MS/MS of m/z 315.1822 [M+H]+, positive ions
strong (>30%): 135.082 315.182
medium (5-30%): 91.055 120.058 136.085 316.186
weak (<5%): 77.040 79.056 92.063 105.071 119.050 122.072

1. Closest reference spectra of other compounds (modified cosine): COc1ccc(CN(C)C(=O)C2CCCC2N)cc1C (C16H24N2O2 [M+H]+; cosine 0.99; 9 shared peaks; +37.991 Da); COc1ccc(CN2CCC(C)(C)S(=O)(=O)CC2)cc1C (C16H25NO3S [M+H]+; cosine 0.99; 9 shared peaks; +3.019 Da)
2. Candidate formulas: C17H22N4O2 (+2.1 ppm), C14H26ClF3N2 (+4.0 ppm), C13H28ClFN2O3 (-7.4 ppm), C11H27ClN4O4 (+9.0 ppm); 28 CHNOPSFCl formulas within 10 ppm
3. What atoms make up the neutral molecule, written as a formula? C17H22N4O2
4. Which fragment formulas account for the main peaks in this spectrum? 135.082 C9H11O+, 91.055 C7H7+
5. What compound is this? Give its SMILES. COc1ccc(CN(C)C(=O)C2CCc3nncn3C2)cc1C
6. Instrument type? Bruker timsTOF Pro 2
7. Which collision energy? stepped 20/40/60 eV
8. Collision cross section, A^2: 178.3
